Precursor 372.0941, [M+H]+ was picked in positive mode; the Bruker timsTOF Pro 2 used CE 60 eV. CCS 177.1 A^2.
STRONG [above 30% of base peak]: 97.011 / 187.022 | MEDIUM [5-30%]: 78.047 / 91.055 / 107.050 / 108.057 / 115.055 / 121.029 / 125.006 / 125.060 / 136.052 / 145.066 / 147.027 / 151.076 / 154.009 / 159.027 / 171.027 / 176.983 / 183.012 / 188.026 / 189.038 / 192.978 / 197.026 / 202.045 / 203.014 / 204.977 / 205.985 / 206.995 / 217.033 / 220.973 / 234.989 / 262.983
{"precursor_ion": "C16H22NO5S2+", "formula": "C16H21NO5S2", "rdbe": "7", "groups": "methoxy, sulfonamide, benzene ring, thiophene", "smiles": "COCCN(Cc1cccs1)S(=O)(=O)c1ccc(OC)c(OC)c1"}
